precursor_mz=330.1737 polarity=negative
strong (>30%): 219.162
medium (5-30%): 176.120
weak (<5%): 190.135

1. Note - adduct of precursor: [M-H]-
2. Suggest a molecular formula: C17H22FN5O
3. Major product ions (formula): 219.162 C12H19N4-, 176.120 C10H14N3-
4. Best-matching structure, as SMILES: CC(C)c1n[nH]c(C2CN(C(=O)c3cc(F)c[nH]3)CC2C2CC2)n1
5. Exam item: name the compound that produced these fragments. 5-[(3R,4R)-4-cyclopropyl-1-(4-fluoro-1H-pyrrole-2-carbonyl)pyrrolidin-3-yl]-3-(propan-2-yl)-1H-1,2,4-triazole
6. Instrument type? Bruker timsTOF Pro 2
7. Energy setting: 40 eV
8. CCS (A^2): 191.1
